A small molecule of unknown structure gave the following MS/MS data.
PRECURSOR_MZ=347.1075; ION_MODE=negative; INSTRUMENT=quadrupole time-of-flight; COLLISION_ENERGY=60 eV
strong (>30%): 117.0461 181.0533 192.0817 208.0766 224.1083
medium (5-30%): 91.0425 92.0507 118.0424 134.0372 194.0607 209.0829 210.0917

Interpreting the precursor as [M-H]- gives M = 347.1075 + 1.0073, i.e. 348.1148 Da.
Of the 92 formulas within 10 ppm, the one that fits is C17H20N2O4S (+1.1 ppm, RDBE 9).
Product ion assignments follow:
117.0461 C7H5N2-, loss of C10H14O4S
92.0507 C6H6N-, loss of C11H13NO4S
91.0425 C6H5N-, loss of C11H14NO4S
Compound: COc1ccc(C(C)C)cc1S(=O)(=O)Nc1ccccc1C(N)=O; Formula: C17H20N2O4S
